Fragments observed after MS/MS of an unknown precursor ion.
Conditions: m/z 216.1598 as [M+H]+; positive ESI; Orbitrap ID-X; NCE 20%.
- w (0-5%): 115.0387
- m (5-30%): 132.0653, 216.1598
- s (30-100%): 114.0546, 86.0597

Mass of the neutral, [M+H]+ basis: 216.1598 - 1.0073 = 215.1525 Da
Searching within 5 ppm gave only C11H21NO3 (+1.8 ppm, RDBE 2), so the assignment is unambiguous.
Key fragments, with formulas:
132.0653 C5H10NO3+, loss of C6H12
114.0546 C5H8NO2+, loss of C6H14O
86.0597 C4H8NO+, loss of C7H14O2
The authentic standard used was Hexaminolevulinate, C11H21NO3, SMILES CCCCCCOC(=O)CCC(=O)CN.
Chemical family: Carboxylic acids and derivatives / Amino acids, peptides, and analogues
